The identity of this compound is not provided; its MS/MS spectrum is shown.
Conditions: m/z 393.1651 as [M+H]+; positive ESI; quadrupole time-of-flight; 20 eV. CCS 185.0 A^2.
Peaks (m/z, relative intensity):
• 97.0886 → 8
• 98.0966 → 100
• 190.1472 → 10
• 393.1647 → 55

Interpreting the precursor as [M+H]+ gives M = 393.1651 - 1.0073, i.e. 392.1578 Da.
Of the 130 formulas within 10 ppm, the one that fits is C20H25FN2O3S (+2.1 ppm, RDBE 9).
Given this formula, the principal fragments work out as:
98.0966 C6H12N+, loss of C14H14FNO3S
97.0886 C6H11N+, loss of C14H15FNO3S
The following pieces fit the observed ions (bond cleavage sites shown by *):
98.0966 *C1CCN(C)CC1
97.0886 *C1CCN(C)CC1
Result: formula C20H25FN2O3S, SMILES COc1ccc(S(=O)(=O)N(c2ccccc2)C2CCN(C)CC2)c(C)c1F
